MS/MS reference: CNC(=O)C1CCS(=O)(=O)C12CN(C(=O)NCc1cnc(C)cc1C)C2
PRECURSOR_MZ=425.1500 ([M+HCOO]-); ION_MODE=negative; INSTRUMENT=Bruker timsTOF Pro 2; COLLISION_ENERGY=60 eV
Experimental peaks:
m/z|相対強度 [%]|帰属
63.963|75|O2S-
64.970|48|HO2S-
90.986|100|C2H3O2S-
94.066|29|C6H8N-
96.081|32|C6H10N-
100.076|31|C5H10NO-
124.077|31|C7H10NO-
125.072|36|C6H9N2O-
128.018|22|C5H6NOS-
151.087|41|C8H11N2O-
160.043|49|C6H10NO2S-
217.064|28|C8H13N2O3S-
Collision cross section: 197.6
